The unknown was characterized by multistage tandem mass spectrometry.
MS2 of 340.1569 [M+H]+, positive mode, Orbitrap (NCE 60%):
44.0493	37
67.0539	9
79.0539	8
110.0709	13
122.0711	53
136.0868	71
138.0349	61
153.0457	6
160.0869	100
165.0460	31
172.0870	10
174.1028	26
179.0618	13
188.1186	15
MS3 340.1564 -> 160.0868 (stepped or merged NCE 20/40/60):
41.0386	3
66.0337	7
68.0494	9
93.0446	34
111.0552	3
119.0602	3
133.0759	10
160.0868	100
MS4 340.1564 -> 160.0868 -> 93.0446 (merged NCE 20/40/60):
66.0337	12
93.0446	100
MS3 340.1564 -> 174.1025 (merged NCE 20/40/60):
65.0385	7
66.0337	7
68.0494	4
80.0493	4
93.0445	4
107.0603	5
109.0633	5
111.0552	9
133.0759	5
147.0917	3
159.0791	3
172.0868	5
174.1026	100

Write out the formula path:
C18H19FN5O+ -(C9H9FN2O)-> C9H10N3+ -(C4H5N)-> C5H5N2+
C18H19FN5O+ -(C8H7FN2O)-> C10H12N3+
1. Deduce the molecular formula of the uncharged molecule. C18H18FN5O
2. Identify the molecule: 6-fluoro-2-[5-(4-methylpyrimidin-2-yl)-octahydropyrrolo[3,4-c]pyrrol-2-yl]-1,3-benzoxazole
3. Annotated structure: C12CN(c3nccc(C)n3)CC1CN(c1nc3ccc(F)cc3o1)C2
